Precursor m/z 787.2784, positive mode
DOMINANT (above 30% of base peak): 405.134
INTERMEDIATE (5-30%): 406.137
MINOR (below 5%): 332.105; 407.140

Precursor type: [2M+Na]+. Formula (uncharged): C20H19FN4O3. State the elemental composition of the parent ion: C40H38F2N8NaO6+. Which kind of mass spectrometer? Bruker timsTOF Pro 2. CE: 60 eV. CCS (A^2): 285.5.
